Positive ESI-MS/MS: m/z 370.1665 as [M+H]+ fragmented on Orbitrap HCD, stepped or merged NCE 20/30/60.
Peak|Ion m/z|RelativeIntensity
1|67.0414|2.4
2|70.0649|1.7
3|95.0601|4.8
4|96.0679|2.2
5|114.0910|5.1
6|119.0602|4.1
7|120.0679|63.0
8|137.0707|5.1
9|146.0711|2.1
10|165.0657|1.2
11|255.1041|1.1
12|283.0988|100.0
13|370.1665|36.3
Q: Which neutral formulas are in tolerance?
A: C16H26F3NO3S (+1.8 ppm), C19H20FN5O2 (-2.4 ppm), C20H24N3O2P (-3.8 ppm); 33 CHNOPSFCl formulas within 5 ppm
Q: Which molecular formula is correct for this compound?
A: C19H20FN5O2
Q: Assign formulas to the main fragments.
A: 283.0988 C15H12FN4O+, 114.0910 C6H12NO+, 95.0601 C5H7N2+
Q: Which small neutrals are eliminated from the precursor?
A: C4H9NO (morpholine) to 283.0988
Q: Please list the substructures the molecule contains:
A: tertiary amine; benzene ring; pyridine; morpholine; aryl fluoride
Q: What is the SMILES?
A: Fc1ccc(-c2noc(-c3ccc(NCCN4CCOCC4)nc3)n2)cc1
Q: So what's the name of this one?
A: 5-[3-(4-FLUOROPHENYL)-1,2,4-OXADIAZOL-5-YL]-N-[2-(MORPHOLIN-4-YL)ETHYL]PYRIDIN-2-AMINE
